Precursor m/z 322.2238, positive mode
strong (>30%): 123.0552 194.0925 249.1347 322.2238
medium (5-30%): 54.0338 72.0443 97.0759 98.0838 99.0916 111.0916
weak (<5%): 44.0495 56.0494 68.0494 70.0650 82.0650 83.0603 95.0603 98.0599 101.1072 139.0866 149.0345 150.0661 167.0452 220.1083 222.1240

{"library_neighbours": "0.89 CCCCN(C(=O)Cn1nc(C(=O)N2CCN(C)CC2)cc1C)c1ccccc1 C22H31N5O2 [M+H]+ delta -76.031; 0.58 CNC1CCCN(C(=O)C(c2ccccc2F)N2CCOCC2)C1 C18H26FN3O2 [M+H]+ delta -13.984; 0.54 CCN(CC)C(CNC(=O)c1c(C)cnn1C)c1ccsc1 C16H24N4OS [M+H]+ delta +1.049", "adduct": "[M+H]+", "formula": "C16H27N5O2", "fragments": "249.1347 C12H17N4O2+; 194.0925 C9H12N3O2+; 123.0552 C6H7N2O+; 72.0443 C3H6NO+; 54.0338 C3H4N+", "rdbe": "6", "groups": "amide; tertiary amine; piperazine; pyrazole", "smiles": "Cc1cc(C(=O)N2CCN(C)CC2)nn1CC(=O)NCC(C)C", "instrument": "Orbitrap ID-X, MSn scans merged into one pseudo-MS2", "collision_energy": "stepped or merged NCE 20/40/45/60"}
